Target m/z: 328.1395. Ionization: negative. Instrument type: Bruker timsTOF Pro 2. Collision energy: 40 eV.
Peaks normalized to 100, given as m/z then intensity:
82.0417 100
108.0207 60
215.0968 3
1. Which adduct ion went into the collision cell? [M-H]-
2. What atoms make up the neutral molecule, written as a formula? C14H18F3N5O
3. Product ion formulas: 108.0207 C4H2N3O-
4. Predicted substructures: nitrile, urea, pyrazole, trifluoromethyl
5. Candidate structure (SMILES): N#CCCn1ccc(NC(=O)NC(C2CCCC2)C(F)(F)F)n1
